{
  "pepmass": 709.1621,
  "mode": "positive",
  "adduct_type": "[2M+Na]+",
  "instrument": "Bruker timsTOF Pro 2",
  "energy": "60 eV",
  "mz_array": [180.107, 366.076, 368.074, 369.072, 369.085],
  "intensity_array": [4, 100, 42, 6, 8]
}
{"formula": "C15H19Cl2N3O2", "precursor_ion": "C30H38Cl4N6NaO4+"}
